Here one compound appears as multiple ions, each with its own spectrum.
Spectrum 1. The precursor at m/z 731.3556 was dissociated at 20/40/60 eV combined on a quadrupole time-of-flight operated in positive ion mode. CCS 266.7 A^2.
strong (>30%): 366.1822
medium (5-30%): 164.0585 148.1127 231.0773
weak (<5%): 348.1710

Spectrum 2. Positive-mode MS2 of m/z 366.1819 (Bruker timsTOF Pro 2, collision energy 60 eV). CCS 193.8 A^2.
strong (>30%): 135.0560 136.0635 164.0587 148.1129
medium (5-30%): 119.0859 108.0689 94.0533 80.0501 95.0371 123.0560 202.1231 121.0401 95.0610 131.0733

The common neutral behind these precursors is 365.1742 from 731.3556 as [2M+H]+, 365.1746 from 366.1819 as [M+H]+.
Elemental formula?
C21H23N3O3
Label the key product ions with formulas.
from the [M+H]+ precursor, 164.0587 C8H8N2O2+; 148.1129 C10H14N+; 136.0635 C7H8N2O+; 135.0560 C7H7N2O+; 119.0859 C9H11+
Proposed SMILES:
Cc1cc(C)c(N2CCC(Nc3ccc4c(c3)OCC(=O)N4)C2=O)c(C)c1
So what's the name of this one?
7-{[2-oxo-1-(2,4,6-trimethylphenyl)pyrrolidin-3-yl]amino}-3,4-dihydro-2H-1,4-benzoxazin-3-one
